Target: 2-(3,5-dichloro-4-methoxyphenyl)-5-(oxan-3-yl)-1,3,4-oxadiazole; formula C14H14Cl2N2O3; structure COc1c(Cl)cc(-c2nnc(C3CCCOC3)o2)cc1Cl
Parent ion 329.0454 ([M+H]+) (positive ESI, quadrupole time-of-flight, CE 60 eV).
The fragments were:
abundant (> 30 %): 110.9999 [C6H4Cl+] 139.0067 144.9612 [C6H3Cl2+] 157.9563 158.9642 159.9485 [C6H2Cl2O+] 167.0011 185.9517 186.9590 200.9744
less abundant (5–30 %): 96.9841 108.9847 [C6H2Cl+] 131.9535 [C5H2Cl2+]
Collision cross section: 176.3
